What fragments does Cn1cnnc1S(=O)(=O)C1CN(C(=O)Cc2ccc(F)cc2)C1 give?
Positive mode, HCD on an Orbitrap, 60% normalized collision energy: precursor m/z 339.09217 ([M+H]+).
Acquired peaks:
peak_mz | 109.04442 | 84.05521 | 122.07091 | 110.07089 | 95.05996 | 56.04915 | 186.03310 | 97.06305 | 126.06582 | 124.08655 | 140.08154 | 57.03319 | 96.05524 | 98.07086 | 42.03362
RA | 100 | 61 | 34 | 32 | 20 | 20 | 19 | 15 | 12 | 11 | 9 | 6 | 5 | 5 | 4
annotation | C7H6F+ | C3H6N3+ | - | - | - | C3H6N+ | C6H8N3O2S+ | - | - | - | - | - | - | - | C2H4N+
